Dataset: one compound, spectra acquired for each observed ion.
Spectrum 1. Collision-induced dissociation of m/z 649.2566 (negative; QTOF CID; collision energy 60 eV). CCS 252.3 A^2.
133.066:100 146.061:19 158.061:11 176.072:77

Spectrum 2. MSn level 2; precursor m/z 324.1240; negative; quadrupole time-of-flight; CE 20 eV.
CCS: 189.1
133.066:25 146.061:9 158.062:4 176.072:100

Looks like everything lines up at 325.1319 from 649.2566 as [2M-H]-, 325.1313 from 324.1240 as [M-H]- neutral.
{"formula": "C19H19NO4", "fragments": "from the [2M-H]- precursor, 176.072 C10H10NO2-; 158.061 C10H8NO-; 146.061 C9H8NO-; 133.066 C9H9O-", "smiles": "O=C(NCC(C(=O)O)c1ccccc1)C1COc2ccccc2C1"}
